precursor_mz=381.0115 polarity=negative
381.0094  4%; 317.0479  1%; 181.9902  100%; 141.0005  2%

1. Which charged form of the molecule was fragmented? [M-H]-
2. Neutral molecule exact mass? 382.0190
3. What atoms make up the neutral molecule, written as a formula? C16H12ClFN2O4S
4. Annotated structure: CC(C(=O)Nc1ccc(F)c(Cl)c1)N1C(=O)c2ccccc2S1(=O)=O
5. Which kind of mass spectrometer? Orbitrap ID-X
6. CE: 15% (normalized)
